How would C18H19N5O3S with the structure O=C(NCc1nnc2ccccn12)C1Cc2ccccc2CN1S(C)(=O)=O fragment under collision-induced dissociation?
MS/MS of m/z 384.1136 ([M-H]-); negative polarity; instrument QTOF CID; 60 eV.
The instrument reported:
tall [above 30% of base peak]: 63.963,78.986,118.042
Ion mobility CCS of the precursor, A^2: 182.3
